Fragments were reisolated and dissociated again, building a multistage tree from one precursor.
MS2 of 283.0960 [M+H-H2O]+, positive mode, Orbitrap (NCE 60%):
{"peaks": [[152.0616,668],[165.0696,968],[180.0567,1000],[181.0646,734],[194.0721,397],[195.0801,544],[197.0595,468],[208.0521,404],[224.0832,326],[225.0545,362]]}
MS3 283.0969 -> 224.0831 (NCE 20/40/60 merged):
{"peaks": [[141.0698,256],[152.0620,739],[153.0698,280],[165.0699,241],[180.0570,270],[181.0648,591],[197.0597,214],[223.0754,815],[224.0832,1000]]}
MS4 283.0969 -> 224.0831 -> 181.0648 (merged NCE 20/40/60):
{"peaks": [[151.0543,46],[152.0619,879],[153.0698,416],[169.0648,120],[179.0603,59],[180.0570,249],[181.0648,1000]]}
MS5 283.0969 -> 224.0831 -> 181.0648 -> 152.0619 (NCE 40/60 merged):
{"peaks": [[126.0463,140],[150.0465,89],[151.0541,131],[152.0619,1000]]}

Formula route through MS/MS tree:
C17H15O4+ -(C2H3O2)-> C15H12O2+ -(C2H3O)-> C13H9O+ -(CHO)-> C12H8+
Q: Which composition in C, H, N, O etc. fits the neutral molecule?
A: C17H16O5
Q: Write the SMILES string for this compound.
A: COc1cccc(C(O)C2OC(=O)c3ccccc32)c1OC
Q: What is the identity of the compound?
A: 3-[(2,3-dimethoxyphenyl)(hydroxy)methyl]-2-benzofuran-1(3H)-one
